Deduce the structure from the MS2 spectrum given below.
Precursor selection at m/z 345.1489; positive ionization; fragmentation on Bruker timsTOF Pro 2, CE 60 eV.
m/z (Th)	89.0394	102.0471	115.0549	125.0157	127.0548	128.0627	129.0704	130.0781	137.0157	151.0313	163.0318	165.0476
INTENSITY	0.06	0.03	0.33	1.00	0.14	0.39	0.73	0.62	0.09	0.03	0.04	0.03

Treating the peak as [M+H]+ leaves a neutral of 345.1489 - 1.0073 = 344.1416 Da.
Formula: C18H21ClN4O, +3.6 ppm, RDBE 10 (one of 69 candidates at 10 ppm).
Fragments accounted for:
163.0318 C10H8Cl+, loss of C8H14N4O
137.0157 C8H6Cl+, loss of C10H16N4O
130.0781 C10H10+, loss of C8H12ClN4O
129.0704 C10H9+, loss of C8H13ClN4O
128.0627 C10H8+, loss of C8H14ClN4O
127.0548 C10H7+, loss of C8H15ClN4O
125.0157 C7H6Cl+, loss of C11H16N4O; chlorobenzyl
115.0549 C9H7+, loss of C9H15ClN4O
89.0394 C7H5+, loss of C11H17ClN4O
Substructure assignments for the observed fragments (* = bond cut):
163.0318 *C1(Cc2ccccc2Cl)CC1
130.0781 *c1ccccc1CC1(*)CC1
129.0704 *c1ccccc1CC1(*)CC1
128.0627 *c1ccccc1CC1(*)CC1
The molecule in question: 1-[(2-chlorophenyl)methyl]-N-[(4-cyclopropyl-5-methyl-4H-1,2,4-triazol-3-yl)methyl]cyclopropane-1-carboxamide (C18H21ClN4O), SMILES Cc1nnc(CNC(=O)C2(Cc3ccccc3Cl)CC2)n1C1CC1.
